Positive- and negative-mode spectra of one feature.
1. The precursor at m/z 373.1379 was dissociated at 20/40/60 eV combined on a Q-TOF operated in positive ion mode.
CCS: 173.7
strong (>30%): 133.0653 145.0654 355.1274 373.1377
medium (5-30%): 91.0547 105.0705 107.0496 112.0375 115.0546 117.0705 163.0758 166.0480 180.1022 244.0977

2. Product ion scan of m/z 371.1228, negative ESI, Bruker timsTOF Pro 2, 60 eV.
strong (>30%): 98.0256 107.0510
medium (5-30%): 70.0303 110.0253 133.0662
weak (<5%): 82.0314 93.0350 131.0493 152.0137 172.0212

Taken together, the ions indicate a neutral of 372.1306 from 373.1379 as [M+H]+; 372.1301 from 371.1228 as [M-H]-.
Q: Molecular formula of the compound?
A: C17H19F3N2O4
Q: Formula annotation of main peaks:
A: from the [M-H]- precursor, 172.0212 C7H4F2NO2-, 133.0662 C9H9O-, 131.0493 C9H7O-, 110.0253 C5H4NO2-, 70.0303 C3H4NO-
Q: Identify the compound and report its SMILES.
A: O=C(NC1(CO)COc2ccccc2C1)C1CC(=O)N(CC(F)(F)F)C1
